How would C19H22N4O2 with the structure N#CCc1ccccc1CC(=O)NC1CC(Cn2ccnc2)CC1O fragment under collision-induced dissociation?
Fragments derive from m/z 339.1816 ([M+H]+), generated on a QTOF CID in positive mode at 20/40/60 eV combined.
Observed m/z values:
339.183 100 C19H23N4O2+
271.145 7 C16H19N2O2+
130.066 28 C9H8N+
114.092 4 C6H12NO+
103.055 14 C8H7+
97.066 4 C6H9O+
96.081 29 C6H10N+
81.058 3 C5H7N+
79.055 7 C6H7+
77.039 6 C6H5+
69.046 7 C3H5N2+
